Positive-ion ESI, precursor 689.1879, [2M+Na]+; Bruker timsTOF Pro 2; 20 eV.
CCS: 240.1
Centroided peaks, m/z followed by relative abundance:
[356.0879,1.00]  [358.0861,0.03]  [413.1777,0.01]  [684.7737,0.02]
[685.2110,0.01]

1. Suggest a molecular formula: C15H16ClN5O2
